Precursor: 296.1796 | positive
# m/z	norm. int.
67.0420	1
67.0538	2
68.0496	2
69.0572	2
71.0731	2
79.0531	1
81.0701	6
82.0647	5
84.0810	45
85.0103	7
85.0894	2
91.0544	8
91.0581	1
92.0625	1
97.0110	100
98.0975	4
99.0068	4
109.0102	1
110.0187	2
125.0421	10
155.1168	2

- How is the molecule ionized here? [M+H]+
- Molecular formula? C15H25N3OS
- Assign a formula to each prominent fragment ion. 125.0421 C7H9S+, 97.0110 C5H5S+, 85.0103 C4H5S+, 84.0810 C5H10N+, 81.0701 C6H9+
- Key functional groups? tertiary amine; urea; pyrrolidine; thiophene
- Proposed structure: CC(CNC(=O)N1CCC(CN(C)C)C1)c1cccs1
- MS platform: Bruker timsTOF Pro 2
- Which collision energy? 60 eV
- CCS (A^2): 164.7
